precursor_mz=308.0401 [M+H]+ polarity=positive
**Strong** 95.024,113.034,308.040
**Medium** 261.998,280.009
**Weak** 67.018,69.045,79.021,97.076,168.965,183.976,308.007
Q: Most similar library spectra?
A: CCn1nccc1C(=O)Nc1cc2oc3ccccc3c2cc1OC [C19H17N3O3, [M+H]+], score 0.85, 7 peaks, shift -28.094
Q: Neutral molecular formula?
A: C13H14BrN3O
Q: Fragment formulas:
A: 280.009 C11H11BrN3O+, 261.998 C11H9BrN3+, 97.076 C5H9N2+, 95.024 C4H3N2O+, 69.045 C3H5N2+
Q: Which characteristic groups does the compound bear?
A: amide, benzene ring, pyrazole, aryl bromide
Q: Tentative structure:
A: CCn1nccc1C(=O)Nc1ccc(Br)c(C)c1
Q: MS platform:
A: Orbitrap ID-X
Q: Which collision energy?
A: NCE 20/30/60 merged
